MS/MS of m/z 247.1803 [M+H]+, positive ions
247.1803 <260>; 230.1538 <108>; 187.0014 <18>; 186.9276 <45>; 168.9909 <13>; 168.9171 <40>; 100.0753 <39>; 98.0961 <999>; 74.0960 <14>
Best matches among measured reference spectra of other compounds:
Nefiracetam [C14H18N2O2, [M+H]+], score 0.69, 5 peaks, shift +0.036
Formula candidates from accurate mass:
C15H22N2O (-0.8 ppm)
Give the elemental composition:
C15H22N2O
Key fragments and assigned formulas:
230.1538 C15H20NO+, 100.0753 C5H10NO+, 98.0961 C6H12N+
Which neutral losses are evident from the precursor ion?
H3N (ammonia) to 230.1538
Compound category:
Piperidines / Piperidinecarboxylic acids and derivatives
Suggested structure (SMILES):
Cc1cccc(C)c1NC(=O)C1CCCCN1C
Proper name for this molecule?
mepivacaine
Instrument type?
Orbitrap ID-X
CE:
20% (normalized)
